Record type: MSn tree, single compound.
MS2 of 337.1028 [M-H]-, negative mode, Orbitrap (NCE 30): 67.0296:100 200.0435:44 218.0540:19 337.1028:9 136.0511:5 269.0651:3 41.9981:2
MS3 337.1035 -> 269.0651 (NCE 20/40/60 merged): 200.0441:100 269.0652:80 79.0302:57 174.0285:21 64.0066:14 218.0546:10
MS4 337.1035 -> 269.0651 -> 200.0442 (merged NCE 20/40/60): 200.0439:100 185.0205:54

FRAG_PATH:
C14H12F3N6O- -(C3H4N2)-> C11H8F3N4O- -(C3H3NO)-> C8H5F3N3-
Write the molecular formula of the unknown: C14H13F3N6O
Deduced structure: Cn1nc(C(F)(F)F)c2cc(C(=O)NCCn3cccn3)cnc21
